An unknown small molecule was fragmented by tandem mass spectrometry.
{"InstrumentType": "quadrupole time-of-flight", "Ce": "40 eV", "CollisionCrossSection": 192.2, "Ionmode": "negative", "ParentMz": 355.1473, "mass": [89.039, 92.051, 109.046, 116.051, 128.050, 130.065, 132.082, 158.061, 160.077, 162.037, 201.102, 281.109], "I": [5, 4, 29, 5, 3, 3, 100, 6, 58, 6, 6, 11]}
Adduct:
[M-H]-
Suggest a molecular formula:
C20H21FN2O3
What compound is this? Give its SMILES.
CCN(Cc1ccc(C(=O)O)cc1F)C1CCN(c2ccccc2)C1=O
Exam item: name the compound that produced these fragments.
4-{[ethyl(2-oxo-1-phenylpyrrolidin-3-yl)amino]methyl}-3-fluorobenzoic acid
